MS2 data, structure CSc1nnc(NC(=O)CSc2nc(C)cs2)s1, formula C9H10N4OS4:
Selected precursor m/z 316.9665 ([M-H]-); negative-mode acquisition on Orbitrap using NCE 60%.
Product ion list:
> 30 %: 138.0132	129.9792	57.9755
5–30 %: 66.0096
≤ 5 %: 211.9963	169.9743	141.9792	117.9416	114.0019	98.0070
